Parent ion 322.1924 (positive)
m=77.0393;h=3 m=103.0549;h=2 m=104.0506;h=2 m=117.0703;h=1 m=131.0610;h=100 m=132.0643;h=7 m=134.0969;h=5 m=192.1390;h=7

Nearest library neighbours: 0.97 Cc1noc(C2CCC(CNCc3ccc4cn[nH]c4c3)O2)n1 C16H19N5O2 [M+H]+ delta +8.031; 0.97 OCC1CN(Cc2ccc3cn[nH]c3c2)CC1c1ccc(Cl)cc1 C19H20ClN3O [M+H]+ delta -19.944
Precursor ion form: [M+H]+
Formula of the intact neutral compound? C20H23N3O
For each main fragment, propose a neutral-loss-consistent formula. 192.1390 C12H18NO+; 134.0969 C9H12N+; 131.0610 C8H7N2+
Notable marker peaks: 77.0393 = phenyl
Best-matching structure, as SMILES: c1ccc(C2OCC(C)N(Cc3ccc4cn[nH]c4c3)C2C)cc1
MS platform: Bruker timsTOF Pro 2
CE: 40 eV
CCS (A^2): 180.5
